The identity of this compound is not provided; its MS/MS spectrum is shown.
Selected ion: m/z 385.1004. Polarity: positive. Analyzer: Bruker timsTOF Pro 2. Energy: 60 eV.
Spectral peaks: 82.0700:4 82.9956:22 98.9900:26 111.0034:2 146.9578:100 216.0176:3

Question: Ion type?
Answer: [M+H]+
Question: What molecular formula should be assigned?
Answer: C15H20N4O4S2
Question: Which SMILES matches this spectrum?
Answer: CC(=O)NC(C)(C)c1noc(C2CCCN2S(=O)(=O)c2cccs2)n1
